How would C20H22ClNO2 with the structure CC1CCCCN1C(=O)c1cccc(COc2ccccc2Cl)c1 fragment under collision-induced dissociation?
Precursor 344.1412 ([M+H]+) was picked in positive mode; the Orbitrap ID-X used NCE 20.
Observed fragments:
+++ (>30%): 344.1410
++ (5-30%): 217.1462, 119.0491, 216.1384, 245.0363
